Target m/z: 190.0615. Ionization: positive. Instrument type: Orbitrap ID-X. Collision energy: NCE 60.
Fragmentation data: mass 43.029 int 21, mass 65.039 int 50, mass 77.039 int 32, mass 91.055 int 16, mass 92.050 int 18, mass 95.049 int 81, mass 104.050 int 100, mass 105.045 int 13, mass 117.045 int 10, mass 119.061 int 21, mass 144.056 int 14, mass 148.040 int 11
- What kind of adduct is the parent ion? [M+H]+
- Proposed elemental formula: C9H7N3O2
- Inferred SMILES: n1cnc(-c2ccc(C(=O)O)cc2)[nH]1
